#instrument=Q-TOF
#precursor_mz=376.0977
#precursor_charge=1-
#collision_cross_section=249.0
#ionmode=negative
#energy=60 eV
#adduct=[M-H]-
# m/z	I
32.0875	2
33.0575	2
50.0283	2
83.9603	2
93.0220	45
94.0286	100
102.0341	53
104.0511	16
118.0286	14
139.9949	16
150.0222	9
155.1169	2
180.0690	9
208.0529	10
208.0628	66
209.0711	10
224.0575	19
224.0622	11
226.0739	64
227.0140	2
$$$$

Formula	C17H19N3O5S
Smiles	O=C(NCc1ccc(S(=O)(=O)N2CCOCC2)cc1)c1ncccc1O
